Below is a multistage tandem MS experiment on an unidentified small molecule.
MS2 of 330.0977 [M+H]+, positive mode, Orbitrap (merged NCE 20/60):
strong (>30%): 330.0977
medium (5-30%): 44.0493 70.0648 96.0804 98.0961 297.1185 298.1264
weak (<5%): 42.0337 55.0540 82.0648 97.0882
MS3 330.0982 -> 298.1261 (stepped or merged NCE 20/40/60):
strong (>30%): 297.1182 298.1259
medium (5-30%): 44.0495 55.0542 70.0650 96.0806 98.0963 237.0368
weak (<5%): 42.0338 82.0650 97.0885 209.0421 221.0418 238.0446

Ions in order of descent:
C18H20NOS2+ -(S)-> C18H20NOS+
Formula	C18H19NOS2
Smiles	CN1CCC(c2ccc3c(c2)CSc2sccc2C3=O)CC1
